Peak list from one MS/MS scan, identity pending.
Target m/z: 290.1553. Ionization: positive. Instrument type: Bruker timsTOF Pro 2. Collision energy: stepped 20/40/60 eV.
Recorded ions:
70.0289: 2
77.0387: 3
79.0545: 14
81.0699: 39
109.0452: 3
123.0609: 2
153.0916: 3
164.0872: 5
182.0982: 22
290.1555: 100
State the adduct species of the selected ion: [M+H-NH3]+
What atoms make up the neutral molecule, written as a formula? C17H23FN2O2
Tentative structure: NC1CCCC(C(=O)N2CCOC(c3ccccc3F)C2)C1
Name: 3-[2-(2-fluorophenyl)morpholine-4-carbonyl]cyclohexan-1-amine
